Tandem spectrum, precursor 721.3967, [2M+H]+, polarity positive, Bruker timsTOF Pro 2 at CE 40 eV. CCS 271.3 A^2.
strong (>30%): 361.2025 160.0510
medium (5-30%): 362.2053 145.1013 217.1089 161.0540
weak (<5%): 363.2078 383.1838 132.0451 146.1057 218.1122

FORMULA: C22H24N4O
FRAGMENTS: 361.2025 C22H25N4O+; 217.1089 C11H13N4O+; 160.0510 C8H6N3O+; 145.1013 C11H13+
SMILES: C(=O)(c1ccc2c(c1)nnn2C)N(C1CC1)C1CC(c2ccccc2C)C1
